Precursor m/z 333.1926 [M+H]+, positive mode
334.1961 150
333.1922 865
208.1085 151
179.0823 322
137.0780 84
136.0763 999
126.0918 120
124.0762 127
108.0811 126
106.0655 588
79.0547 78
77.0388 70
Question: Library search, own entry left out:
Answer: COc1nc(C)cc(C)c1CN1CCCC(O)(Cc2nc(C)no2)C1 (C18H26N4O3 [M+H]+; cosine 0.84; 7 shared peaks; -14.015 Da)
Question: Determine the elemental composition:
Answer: C17H24N4O3
Question: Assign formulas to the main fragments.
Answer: 179.0823 C9H11N2O2+, 136.0763 C8H10NO+, 106.0655 C7H8N+
Question: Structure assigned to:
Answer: 3-[(3,5-diethyl-1,2-oxazol-4-yl)methyl]-1-[(2-methoxy-6-methylpyridin-3-yl)methyl]urea
Question: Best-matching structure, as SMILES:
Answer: CCc1noc(CC)c1CNC(=O)NCc1ccc(C)nc1OC
Question: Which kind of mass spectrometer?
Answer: Bruker timsTOF Pro 2
Question: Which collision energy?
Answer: stepped 20/40/60 eV
Question: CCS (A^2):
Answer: 171.3
